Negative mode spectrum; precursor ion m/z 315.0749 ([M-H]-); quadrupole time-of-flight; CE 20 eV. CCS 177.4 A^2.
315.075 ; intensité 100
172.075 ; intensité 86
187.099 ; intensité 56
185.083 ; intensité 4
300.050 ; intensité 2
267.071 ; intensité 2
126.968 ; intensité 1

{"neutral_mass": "316.0816", "formula": "C15H16N4S2", "fragments": "187.099 C10H11N4-; 185.083 C10H9N4-; 172.075 C9H8N4-", "name": "3-(5-methyl-1H-1,2,4-triazol-3-yl)-N-{[5-(methylsulfanyl)thiophen-2-yl]methyl}aniline", "smiles": "CSc1ccc(CNc2cccc(-c3n[nH]c(C)n3)c2)s1"}
